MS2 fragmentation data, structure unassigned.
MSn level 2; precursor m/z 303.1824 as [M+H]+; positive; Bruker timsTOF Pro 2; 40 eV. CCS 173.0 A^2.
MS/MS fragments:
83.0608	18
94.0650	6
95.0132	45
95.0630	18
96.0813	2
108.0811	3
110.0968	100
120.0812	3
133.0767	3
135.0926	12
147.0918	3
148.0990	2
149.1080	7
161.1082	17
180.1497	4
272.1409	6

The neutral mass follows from [M+H]+ as 303.1824 - 1.0073 = 302.1751 Da.
17 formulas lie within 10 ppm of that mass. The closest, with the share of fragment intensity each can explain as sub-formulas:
C13H23FN4O3 -1.0 ppm, 83%
C14H27N2O3P -2.7 ppm, 88%
C16H22N4O2 +2.8 ppm, 92%
C13H26N4O2S -8.4 ppm, 80%
C11H20F2N8 -9.2 ppm, 71%
Most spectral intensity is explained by C16H22N4O2; it sits at +2.8 ppm with RDBE 8.
Which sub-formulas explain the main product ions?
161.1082 C10H13N2+, loss of C6H10N2O2
135.0926 C8H11N2+, loss of C8H12N2O2
110.0968 C7H12N+, loss of C9H11N3O2
95.0132 C5H3O2+, loss of C11H20N4
83.0608 C4H7N2+, loss of C12H16N2O2
Fragmentation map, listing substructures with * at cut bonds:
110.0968 *CC1CCCN(C)C1*
95.0132 *C(=O)c1ccoc1
83.0608 *c1cncn1C
Structure: CN1CCCC(CNC(=O)c2ccoc2)C1c1cncn1C (C16H22N4O2).
